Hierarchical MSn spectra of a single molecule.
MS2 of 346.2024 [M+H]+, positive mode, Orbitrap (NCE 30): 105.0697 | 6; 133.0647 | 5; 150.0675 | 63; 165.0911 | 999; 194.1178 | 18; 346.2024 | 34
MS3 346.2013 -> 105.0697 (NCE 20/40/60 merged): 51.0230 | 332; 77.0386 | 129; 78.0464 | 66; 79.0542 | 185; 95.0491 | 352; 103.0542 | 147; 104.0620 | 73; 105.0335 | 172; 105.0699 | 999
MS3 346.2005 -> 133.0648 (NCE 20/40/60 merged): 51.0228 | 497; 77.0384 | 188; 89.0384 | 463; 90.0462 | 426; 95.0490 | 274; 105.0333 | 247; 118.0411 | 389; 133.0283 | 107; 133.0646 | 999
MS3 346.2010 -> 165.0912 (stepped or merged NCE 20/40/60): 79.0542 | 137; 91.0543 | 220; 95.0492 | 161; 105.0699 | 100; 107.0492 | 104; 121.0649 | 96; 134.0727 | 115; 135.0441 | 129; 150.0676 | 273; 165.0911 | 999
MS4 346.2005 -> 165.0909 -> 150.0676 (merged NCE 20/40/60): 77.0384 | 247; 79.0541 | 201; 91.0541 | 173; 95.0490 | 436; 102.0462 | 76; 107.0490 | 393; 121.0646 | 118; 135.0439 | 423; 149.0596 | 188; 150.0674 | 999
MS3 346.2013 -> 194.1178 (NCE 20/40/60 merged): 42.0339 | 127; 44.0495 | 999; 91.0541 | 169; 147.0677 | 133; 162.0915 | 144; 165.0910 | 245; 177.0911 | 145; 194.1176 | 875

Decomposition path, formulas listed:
C20H28NO4+ -(C12H19NO4)-> C8H9+
C20H28NO4+ -(C11H19NO3)-> C9H9O+
C20H28NO4+ -(C10H15NO2)-> C10H13O2+ -(CH3)-> C9H10O2+
C20H28NO4+ -(C9H12O2)-> C11H16NO2+
Q: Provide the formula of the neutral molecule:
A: C20H27NO4
Q: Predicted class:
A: Methoxybenzenes
Q: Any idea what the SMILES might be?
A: Cc1cccc(OCC(O)CNCCc2ccc(OC)c(OC)c2)c1
Q: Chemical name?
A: Bevantolol
